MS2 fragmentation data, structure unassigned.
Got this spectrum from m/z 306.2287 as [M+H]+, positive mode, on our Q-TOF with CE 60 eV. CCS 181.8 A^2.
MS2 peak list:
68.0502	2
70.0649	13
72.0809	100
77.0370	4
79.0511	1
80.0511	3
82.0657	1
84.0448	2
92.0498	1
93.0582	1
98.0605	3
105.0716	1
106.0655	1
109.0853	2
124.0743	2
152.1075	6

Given [M+H]+, one obtains M = 306.2287 - 1.0073 = 305.2214 Da.
7 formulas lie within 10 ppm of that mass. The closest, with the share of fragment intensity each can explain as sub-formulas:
C16H27N5O -0.4 ppm, 98%
C13H28FN5O2 -4.2 ppm, 89%
C14H32N3O2P -5.9 ppm, 86%
C16H32FNOS +8.4 ppm, 88%
Highest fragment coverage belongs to C16H27N5O, which deviates by -0.4 ppm and has RDBE 6.
Given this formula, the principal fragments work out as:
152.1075 C9H14NO+, loss of C7H14N4
98.0605 C5H8NO+, loss of C11H20N4
77.0370 C6H5+, loss of C10H23N5O
72.0809 C4H10N+, loss of C12H18N4O
70.0649 C4H8N+, loss of C12H20N4O
Substructures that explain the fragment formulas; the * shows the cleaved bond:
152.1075 *C(=O)C1CC1C1CCNCC1
72.0809 *CCN(C)C
70.0649 *CCN(C)C
Here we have (1R,2S)-N-{1-[2-(dimethylamino)ethyl]-1H-pyrazol-3-yl}-2-(piperidin-4-yl)cyclopropane-1-carboxamide, C16H27N5O, whose SMILES is N(C)(C)CCn1ccc(NC(=O)C2CC2C2CCNCC2)n1.
Because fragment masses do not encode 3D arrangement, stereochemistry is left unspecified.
